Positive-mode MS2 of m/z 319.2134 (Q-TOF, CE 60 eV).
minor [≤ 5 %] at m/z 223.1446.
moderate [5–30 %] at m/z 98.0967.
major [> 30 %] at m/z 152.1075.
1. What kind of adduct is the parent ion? [M+H]+
2. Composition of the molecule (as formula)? C17H26N4O2
3. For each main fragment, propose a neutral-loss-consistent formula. 152.1075 C9H14NO+, 98.0967 C6H12N+
4. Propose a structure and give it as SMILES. C1CC(C(=O)N2CCCCC2Cn2nc(C)cc2C)CNC1=O
